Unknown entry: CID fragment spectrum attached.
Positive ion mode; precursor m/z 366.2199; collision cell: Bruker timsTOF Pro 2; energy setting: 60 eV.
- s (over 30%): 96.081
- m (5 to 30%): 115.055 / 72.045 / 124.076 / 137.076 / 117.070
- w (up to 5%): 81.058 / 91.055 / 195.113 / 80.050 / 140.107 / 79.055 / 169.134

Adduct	[M+H]+
Neutral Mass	365.2115
Precursor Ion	C19H29FN3O3+
Fragments	137.076 C9H10F+, 124.076 C7H10NO+, 115.055 C9H7+, 96.081 C6H10N+, 72.045 C3H6NO+
Formula	C19H28FN3O3
Rdbe	7
Groups	amide; alcohol; urea; benzene ring; piperidine; aryl fluoride
Smiles	Cc1ccc(C(C)NC(=O)N2CCCC(O)(CC(=O)N(C)C)C2)cc1F
